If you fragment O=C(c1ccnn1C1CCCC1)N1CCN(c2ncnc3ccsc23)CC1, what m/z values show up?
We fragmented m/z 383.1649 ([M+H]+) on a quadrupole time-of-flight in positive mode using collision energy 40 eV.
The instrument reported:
strong (>30%): 95.025 164.083 221.087 315.103 383.166
medium (5-30%): 138.067 163.089 178.045 232.146
weak (<5%): 151.033 204.060 272.061 297.093
